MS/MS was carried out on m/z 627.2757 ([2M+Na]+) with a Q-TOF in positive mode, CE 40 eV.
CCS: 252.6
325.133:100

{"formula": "C17H19FN2O2"}
